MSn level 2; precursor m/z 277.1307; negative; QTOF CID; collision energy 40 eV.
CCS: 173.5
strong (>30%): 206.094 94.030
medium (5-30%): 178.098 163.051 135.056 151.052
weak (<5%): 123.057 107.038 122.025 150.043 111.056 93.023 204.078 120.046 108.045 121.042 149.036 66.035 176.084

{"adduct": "[M-H]-", "candidate_formulas": "C13H18N4O3 (+0.3 ppm), C11H20F2N4S (+1.1 ppm), C8H19ClN8O (+3.4 ppm), C12H22O7 (+5.1 ppm); 14 CHNOPSFCl formulas within 10 ppm", "formula": "C13H18N4O3", "smiles": "CCNC(=O)N1CCN(C(=O)c2cc[nH]c(=O)c2)CC1"}
